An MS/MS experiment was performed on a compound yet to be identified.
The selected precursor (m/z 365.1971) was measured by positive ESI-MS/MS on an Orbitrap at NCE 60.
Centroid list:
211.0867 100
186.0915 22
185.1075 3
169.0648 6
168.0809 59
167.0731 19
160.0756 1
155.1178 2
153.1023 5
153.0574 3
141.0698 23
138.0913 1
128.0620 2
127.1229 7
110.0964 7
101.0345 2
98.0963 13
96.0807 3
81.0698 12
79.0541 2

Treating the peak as [M+H]+ leaves a neutral of 365.1971 - 1.0073 = 364.1898 Da.
Within 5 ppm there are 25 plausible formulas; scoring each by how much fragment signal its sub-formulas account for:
C21H24N4O2 -0.3 ppm, 100%
C11H22F2N10O2 +0.8 ppm, 92%
C16H25ClN8 +2.1 ppm, 94%
C9H27F2N8O3P -3.7 ppm, 80%
C14H21FN10O +4.0 ppm, 99%
Equal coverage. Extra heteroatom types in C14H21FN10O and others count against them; C21H24N4O2 stands (-0.3 ppm, RDBE 12).
Identify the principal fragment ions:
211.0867 C13H11N2O+, loss of C8H14N2O
168.0809 C12H10N+, loss of C9H15N3O2
167.0731 C12H9N+, loss of C9H16N3O2
127.1229 C7H15N2+, loss of C14H10N2O2
110.0964 C7H12N+, loss of C14H13N3O2
98.0963 C6H12N+, loss of C15H13N3O2
81.0698 C6H9+, loss of C15H16N4O2
Fragments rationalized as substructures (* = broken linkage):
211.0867 *C(=O)Nc1ccc(-c2ccccc2)c(C)n1
168.0809 *c1ccc(-c2ccccc2)c(C)n1
167.0731 *c1ccc(-c2ccccc2)c(C)n1
98.0963 *NC1CCCCC1*
Confirmed: Cc1nc(NC(=O)N2CC(=O)NC3CCCCC32)ccc1-c1ccccc1 (C21H24N4O2).
